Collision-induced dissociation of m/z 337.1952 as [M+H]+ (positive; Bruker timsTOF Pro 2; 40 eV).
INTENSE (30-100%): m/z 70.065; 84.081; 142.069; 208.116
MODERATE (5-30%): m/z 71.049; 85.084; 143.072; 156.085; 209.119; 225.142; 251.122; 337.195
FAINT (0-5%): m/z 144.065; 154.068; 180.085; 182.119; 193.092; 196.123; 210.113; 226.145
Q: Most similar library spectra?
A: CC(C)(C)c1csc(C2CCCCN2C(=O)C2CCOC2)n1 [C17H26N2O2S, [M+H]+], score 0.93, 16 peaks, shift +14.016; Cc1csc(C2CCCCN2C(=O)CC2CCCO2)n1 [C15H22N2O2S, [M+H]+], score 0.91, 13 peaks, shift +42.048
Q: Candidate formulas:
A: C11H28N8S2 (+0.3 ppm), C18H28N2O2S (+2.3 ppm), C17H30ClFO3 (+3.5 ppm), C10H24F4N6O2 (-5.2 ppm), C20H26F2O2 (-6.4 ppm); 32 CHNOPSFCl formulas within 10 ppm
Q: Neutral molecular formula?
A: C18H28N2O2S
Q: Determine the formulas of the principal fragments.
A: 251.122 C13H19N2OS+, 225.142 C12H21N2S+, 208.116 C12H18NS+, 156.085 C8H14NS+, 142.069 C7H12NS+, 84.081 C5H10N+, 71.049 C4H7O+, 70.065 C4H8N+
Q: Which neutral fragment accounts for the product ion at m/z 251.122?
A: C5H10O
Q: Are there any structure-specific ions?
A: 84.081 = tetrahydropyridinium (piperidine type)
Q: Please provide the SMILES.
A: C1COC(CC(=O)N2CCCCC2c2nc(C(C)(C)C)cs2)C1
